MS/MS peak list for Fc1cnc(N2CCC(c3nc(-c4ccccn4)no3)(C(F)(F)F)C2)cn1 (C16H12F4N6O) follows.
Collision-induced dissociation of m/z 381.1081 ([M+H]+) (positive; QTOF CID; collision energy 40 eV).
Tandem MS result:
(381.1065 0.070),
(262.0599 0.072),
(256.0695 0.532),
(234.0652 0.322),
(232.0496 0.058),
(214.0592 0.140),
(212.0432 0.095),
(208.0688 0.049),
(194.0527 0.058),
(137.0213 1.000),
(109.0262 0.208),
(105.0448 0.438),
(89.0196 0.073),
(78.0337 0.123)
CCS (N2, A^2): 172.3
